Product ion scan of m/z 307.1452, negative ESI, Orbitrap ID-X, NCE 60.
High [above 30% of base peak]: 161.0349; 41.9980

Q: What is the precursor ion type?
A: [M-H]-
Q: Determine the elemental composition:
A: C19H20N2O2
Q: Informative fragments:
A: 41.9980 = cyanate
Q: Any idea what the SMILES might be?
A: C1(C(=O)Nc2ccccc2C(N)=O)(c2ccccc2)CCCC1
